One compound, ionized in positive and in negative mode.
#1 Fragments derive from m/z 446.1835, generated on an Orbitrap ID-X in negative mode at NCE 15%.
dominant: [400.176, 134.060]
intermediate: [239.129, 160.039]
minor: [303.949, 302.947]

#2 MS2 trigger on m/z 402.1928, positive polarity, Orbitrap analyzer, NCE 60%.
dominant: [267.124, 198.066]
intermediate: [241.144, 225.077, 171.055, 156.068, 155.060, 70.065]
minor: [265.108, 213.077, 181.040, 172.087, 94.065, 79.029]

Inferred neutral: 401.1853 from 446.1835 as [M+HCOO]-, 401.1855 from 402.1928 as [M+H]+
Formula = C23H23N5O2
Fragments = from the [M+H]+ precursor, 267.124 C15H15N4O+; 241.144 C14H17N4+; 225.077 C12H9N4O+; 198.066 C11H8N3O+; 70.065 C4H8N+
Smiles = CC(=O)c1cccc(NC(=O)Nc2cccc(-c3ccc(N4CCCC4)nn3)c2)c1
Name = 3-(3-ACETYLPHENYL)-1-{3-[6-(PYRROLIDIN-1-YL)PYRIDAZIN-3-YL]PHENYL}UREA
